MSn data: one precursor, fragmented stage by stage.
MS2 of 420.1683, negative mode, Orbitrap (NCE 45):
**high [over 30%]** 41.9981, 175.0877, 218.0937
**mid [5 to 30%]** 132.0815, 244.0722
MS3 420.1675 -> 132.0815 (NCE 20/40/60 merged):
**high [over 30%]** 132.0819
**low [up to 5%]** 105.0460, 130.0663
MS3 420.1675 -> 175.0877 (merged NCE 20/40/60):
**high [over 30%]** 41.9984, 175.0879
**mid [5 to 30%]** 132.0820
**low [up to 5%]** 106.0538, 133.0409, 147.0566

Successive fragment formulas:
C22H22N5O4- -(C13H12N4O4)-> C9H10N-
C22H22N5O4- -(C12H11N3O3)-> C10H11N2O-
Adduct: [M-H]-
Formula: C22H23N5O4
Smiles: CC1(c2ccc(CNC(=O)Nc3ccc(N4CCCC4=O)cc3)cc2)NC(=O)NC1=O
